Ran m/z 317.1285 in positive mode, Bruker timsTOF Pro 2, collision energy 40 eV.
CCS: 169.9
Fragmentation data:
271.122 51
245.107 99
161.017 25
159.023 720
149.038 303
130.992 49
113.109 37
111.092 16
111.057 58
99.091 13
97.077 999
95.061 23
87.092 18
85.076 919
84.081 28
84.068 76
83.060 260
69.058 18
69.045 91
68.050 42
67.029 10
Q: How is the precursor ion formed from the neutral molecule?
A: [M+H]+
Q: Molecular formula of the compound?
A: C12H20N4O4S
Q: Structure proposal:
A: CCn1cc(S(=O)(=O)N2CCN(C(=O)C(C)O)CC2)cn1
